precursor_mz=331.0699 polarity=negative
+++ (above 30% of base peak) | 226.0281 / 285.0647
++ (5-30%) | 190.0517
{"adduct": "[M+HCOO]-", "neutral_mass": "286.0720", "formula": "C12H15ClN2O4", "fragments": "285.0647 C12H14ClN2O4-, 226.0281 C10H9ClNO3-, 190.0517 C10H8NO3-", "neutral_losses": "CH2O2 (formic acid from the adduct) to 285.0647", "smiles": "NC(=O)CC1(O)CCCN(C(=O)c2ccc(Cl)o2)C1", "instrument": "Bruker timsTOF Pro 2", "collision_energy": "stepped 20/40/60 eV", "ccs": "171.6"}
